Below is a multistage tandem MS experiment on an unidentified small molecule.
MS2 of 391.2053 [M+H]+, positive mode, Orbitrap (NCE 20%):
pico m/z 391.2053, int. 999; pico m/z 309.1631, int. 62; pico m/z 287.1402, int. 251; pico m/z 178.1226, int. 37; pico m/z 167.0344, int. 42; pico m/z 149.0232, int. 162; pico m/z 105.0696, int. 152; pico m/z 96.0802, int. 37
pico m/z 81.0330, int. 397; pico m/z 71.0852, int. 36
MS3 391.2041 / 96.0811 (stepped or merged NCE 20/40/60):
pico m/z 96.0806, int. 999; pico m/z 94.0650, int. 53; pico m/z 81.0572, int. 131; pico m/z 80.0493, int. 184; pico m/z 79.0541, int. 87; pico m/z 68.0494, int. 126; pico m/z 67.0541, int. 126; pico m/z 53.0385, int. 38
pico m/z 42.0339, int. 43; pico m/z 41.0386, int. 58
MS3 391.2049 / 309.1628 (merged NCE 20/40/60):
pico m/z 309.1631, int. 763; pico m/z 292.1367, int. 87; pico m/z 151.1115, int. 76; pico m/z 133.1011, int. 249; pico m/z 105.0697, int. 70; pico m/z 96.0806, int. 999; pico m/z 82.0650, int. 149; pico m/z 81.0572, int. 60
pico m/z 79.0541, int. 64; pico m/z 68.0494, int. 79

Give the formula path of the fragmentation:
C21H31N2O3S+, minus C15H21NO3S gives C6H10N+
C21H31N2O3S+, minus C5H6O gives C16H25N2O2S+
1. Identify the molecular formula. C21H30N2O3S
2. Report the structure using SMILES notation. c1ccc(CN2CCC(CNS(=O)(=O)c3c(C)c(C)cc(C)c3C)CC2)o1
